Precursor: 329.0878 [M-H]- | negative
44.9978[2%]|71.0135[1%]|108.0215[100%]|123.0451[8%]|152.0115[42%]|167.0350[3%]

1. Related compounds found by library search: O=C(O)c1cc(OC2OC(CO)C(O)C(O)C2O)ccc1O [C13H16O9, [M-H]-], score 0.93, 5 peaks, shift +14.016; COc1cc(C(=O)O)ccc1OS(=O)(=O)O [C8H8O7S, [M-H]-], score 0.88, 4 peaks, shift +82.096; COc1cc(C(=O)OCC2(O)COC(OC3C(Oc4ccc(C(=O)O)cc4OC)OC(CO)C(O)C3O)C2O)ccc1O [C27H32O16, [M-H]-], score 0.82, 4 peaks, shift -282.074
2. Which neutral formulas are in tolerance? C14H18O9 (0.0 ppm), C12H18ClF3N2O3 (-2.2 ppm), C20H20Cl2 (+2.6 ppm), C15H19FO5S (+4.1 ppm), C14H22Cl2F2O2 (-4.3 ppm); 37 CHNOPSFCl formulas within 5 ppm
3. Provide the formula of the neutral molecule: C14H18O9
4. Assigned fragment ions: 152.0115 C7H4O4-; 123.0451 C7H7O2-; 108.0215 C6H4O2-
5. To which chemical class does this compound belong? Phenylpropanoids and polyketides > Tannins > Hydrolyzable tannins
6. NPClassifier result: Shikimates and Phenylpropanoids; Phenolic acids (C6-C1)
7. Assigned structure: COc1cc(C(=O)O)ccc1OC1OC(CO)C(O)C(O)C1O
8. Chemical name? VANILLIC ACID 4-BETA-D-GLUCOSIDE
9. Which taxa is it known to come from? Picea glauca, Picea abies, among others
10. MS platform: Orbitrap ID-X
11. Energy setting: NCE 60
